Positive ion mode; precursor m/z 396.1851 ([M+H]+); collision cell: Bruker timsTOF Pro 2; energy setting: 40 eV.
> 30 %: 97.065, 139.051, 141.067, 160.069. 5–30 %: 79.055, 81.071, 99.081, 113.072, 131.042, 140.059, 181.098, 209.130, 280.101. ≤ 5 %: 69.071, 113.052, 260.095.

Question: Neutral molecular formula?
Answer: C18H23F2N5O3
Question: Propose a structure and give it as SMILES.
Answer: Cc1nn(C)c(OCC2CCCCO2)c1C(=O)NCc1nccc(C(F)F)n1
